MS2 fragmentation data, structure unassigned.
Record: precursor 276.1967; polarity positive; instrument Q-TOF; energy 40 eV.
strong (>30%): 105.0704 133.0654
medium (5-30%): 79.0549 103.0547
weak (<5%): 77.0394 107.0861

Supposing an [M+H]+ ion, M works out to 276.1967 - 1.0073 = 275.1894 Da.
Candidates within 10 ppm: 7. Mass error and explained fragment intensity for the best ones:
C10H25N7S +0.8 ppm, 5%
C17H25NO2 +3.3 ppm, 98%
C12H26ClN5 +6.4 ppm, 0%
C10H22FN7O +8.9 ppm, 5%
C12H23F2N5 -9.9 ppm, 5%
With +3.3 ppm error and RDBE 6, C17H25NO2 fits the fragments better than the alternatives.
Diagnostic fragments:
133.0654 C9H9O+, loss of C8H17NO
105.0704 C8H9+, loss of C9H17NO2
103.0547 C8H7+, loss of C9H19NO2
79.0549 C6H7+, loss of C11H19NO2
77.0394 C6H5+, loss of C11H21NO2; phenyl
Explained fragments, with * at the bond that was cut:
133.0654 *C(=O)c1ccc(C)cc1C
105.0704 *c1ccc(C)cc1C
103.0547 *c1ccc(C)cc1C
Match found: C17H25NO2 / Cc1ccc(C(=O)NC(C)CCC2CCCO2)c(C)c1
